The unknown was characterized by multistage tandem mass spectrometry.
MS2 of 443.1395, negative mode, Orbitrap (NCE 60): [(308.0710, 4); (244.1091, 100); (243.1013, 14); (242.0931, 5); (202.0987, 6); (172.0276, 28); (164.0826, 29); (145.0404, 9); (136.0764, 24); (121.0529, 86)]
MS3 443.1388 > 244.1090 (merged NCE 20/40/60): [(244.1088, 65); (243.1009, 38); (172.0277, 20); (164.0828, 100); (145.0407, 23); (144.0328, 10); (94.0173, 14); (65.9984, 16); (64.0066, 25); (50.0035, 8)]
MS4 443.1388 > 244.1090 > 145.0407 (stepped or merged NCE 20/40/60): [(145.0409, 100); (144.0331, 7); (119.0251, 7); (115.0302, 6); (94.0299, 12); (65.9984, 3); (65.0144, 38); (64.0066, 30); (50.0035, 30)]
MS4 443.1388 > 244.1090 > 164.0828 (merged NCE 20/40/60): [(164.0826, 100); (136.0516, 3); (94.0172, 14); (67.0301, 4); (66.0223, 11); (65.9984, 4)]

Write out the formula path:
C21H23N4O5S- -(C8H9NO3S)-> C13H14N3O2- -(C5H9NO)-> C8H5N2O-
C21H23N4O5S- -(C8H9NO3S)-> C13H14N3O2- -(C5H4O)-> C8H10N3O-
1. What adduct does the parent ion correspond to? [M-H]-
2. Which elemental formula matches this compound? C21H24N4O5S
3. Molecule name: N-(4-METHOXY-2-METHYLPHENYL)-2-METHYL-5-[4-(PYRROLIDINE-1-CARBONYL)-1H-PYRAZOL-5-YL]FURAN-3-SULFONAMIDE
4. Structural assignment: COc1ccc(NS(=O)(=O)c2cc(-c3[nH]ncc3C(=O)N3CCCC3)oc2C)c(C)c1
